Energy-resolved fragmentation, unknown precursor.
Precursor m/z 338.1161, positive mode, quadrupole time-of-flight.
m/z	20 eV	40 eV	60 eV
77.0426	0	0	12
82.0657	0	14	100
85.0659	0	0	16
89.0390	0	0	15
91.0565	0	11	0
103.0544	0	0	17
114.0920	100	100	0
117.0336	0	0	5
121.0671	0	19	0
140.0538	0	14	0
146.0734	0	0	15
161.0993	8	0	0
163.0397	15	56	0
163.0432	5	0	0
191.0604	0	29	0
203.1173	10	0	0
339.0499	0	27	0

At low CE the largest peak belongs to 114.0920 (C6H12NO+); by high CE, 82.0657 (C5H8N+) is largest.
ADDUCT: [M+H-NH3]+
FRAGMENTS: 163.0397 C9H7O3+, 114.0920 C6H12NO+, 103.0544 C8H7+, 89.0390 C7H5+, 85.0659 C5H9O+, 82.0657 C5H8N+
FORMULA: C17H23ClN2O4
SMILES: COCC1(C(N)=O)CCCN1C(=O)CCc1ccc(OC)c(Cl)c1
